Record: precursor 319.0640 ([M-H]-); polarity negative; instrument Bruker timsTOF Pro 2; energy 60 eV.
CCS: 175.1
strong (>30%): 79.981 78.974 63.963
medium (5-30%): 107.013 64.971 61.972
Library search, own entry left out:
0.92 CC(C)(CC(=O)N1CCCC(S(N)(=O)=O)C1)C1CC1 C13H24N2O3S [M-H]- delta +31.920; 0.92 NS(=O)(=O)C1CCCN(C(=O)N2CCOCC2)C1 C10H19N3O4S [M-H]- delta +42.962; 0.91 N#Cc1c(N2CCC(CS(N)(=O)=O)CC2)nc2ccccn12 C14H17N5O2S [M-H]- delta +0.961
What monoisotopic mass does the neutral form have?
320.0710
Formula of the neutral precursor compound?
C11H17ClN4O3S
What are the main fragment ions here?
79.981 H2NO2S-; 78.974 HNO2S-; 64.971 HO2S-; 63.963 O2S-; 61.972 NOS-
Structure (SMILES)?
COc1ncc(Cl)c(N2CC(C)C(CS(N)(=O)=O)C2)n1
